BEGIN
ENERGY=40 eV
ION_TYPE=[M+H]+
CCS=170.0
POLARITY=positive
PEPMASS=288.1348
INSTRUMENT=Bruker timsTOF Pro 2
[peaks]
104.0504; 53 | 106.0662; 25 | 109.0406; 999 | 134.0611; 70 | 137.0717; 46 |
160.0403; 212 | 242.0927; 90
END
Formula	C15H17N3O3
Smiles	CCn1nc(C)cc1C(=O)Nc1ccc(C)cc1C(=O)O
